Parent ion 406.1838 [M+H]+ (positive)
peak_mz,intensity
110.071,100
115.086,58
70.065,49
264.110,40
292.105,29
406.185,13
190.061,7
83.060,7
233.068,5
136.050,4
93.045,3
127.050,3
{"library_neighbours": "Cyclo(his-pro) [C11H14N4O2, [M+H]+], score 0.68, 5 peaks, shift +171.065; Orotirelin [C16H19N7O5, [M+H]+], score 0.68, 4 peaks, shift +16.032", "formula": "C17H23N7O5", "precursor_ion": "C17H24N7O5+", "fragments": "292.105 C12H14N5O4+, 264.110 C11H14N5O3+, 233.068 C10H9N4O3+, 190.061 C9H8N3O2+, 115.086 C5H11N2O+, 110.071 C5H8N3+, 83.060 C4H7N2+, 70.065 C4H8N+", "class": "Organic acids and derivatives > Carboxylic acids and derivatives > Amino acids, peptides, and analogues", "smiles": "CN1C(=O)CC(C(=O)NC(Cc2cnc[nH]2)C(=O)N2CCCC2C(N)=O)NC1=O", "name": "Taltirelin", "instrument": "Orbitrap ID-X", "collision_energy": "NCE 20/30/60 merged"}
